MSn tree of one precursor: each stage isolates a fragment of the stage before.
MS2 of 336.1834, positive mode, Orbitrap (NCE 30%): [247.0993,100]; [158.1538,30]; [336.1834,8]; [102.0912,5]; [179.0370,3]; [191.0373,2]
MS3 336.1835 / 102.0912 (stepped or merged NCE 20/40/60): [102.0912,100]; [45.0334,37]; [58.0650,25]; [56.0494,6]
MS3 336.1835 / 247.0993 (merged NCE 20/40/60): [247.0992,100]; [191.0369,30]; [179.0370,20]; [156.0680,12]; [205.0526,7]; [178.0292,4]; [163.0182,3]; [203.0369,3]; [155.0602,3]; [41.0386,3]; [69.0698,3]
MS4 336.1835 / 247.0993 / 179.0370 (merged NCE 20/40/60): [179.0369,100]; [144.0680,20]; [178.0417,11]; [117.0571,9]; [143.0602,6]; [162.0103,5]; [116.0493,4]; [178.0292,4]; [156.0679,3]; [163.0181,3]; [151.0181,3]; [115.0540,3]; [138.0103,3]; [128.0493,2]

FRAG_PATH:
C18H27ClN3O+, minus C13H15ClN2 gives C5H12NO+
C18H27ClN3O+, minus C4H11NO gives C14H16ClN2+, minus C5H8 gives C9H8ClN2+
Ion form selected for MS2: [M+H]+
What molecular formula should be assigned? C18H26ClN3O
State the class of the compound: Quinolines and derivatives / Aminoquinolines and derivatives
Which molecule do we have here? Hydroxychloroquine
Proposed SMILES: CCN(CCO)CCCC(C)Nc1ccnc2cc(Cl)ccc12
